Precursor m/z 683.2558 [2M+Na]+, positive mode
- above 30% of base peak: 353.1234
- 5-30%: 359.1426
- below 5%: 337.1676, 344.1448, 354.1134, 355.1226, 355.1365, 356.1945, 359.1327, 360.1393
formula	C16H18N4O4
instrument	Bruker timsTOF Pro 2
collision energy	20 eV
ccs	263.6
